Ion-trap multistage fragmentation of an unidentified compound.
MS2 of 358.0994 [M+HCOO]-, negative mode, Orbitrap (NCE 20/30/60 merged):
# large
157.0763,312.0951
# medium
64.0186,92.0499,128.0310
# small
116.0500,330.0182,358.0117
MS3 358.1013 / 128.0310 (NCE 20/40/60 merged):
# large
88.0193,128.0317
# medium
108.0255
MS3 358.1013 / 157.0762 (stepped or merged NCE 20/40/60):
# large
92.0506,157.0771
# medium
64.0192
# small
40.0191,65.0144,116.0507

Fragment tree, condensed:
C18H14F2N3O3-, minus C12H10N2O3 gives C6H4F2N-
C18H14F2N3O3-, minus C8H5F2NO3 gives C10H9N2-
1. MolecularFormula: C17H13F2N3O
2. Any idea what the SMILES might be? c1(NC(=O)c2cnn(-c3ccccc3)c2C)cc(F)cc(F)c1
